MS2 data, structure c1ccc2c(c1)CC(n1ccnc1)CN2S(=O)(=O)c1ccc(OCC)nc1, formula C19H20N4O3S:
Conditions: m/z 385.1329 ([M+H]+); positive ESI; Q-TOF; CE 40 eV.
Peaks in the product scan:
186.023:50 170.028:41 169.077:249 160.007:22 141.996:50 130.066:999 122.061:54 107.037:31 77.039:50
Ion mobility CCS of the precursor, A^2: 189.5
